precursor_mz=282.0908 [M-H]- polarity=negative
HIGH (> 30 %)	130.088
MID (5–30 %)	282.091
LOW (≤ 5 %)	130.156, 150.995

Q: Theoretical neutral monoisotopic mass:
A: 283.0975
Q: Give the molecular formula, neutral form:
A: C14H18ClNO3
Q: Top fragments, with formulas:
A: 130.088 C6H12NO2-
Q: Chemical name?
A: 3-[2-(3-chlorophenyl)acetamido]-3-methylpentanoic acid
Q: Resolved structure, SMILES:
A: CCC(C)(CC(=O)O)NC(=O)Cc1cccc(Cl)c1
Q: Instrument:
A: Bruker timsTOF Pro 2
Q: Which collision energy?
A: 20 eV
Q: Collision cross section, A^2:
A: 168.8
